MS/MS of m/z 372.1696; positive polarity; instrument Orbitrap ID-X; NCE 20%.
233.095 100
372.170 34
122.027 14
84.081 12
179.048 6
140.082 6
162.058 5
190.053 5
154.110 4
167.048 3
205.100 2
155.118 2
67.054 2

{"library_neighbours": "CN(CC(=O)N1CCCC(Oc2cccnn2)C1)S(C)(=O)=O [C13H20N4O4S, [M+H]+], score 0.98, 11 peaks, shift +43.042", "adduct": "[M+H]+", "neutral_mass": "371.1627", "candidate_formulas": "C13H27F2N5OS2 (-0.5 ppm), C15H25N5O4S (-1.1 ppm), C15H22F5N3O2 (-2.4 ppm); 36 CHNOPSFCl formulas within 5 ppm", "formula": "C15H25N5O4S", "fragments": "233.095 C9H17N2O3S+, 122.027 C3H8NO2S+, 84.081 C5H10N+", "smiles": "CN(C)c1nccnc1OC1CCCN(C(=O)CN(C)S(C)(=O)=O)C1"}
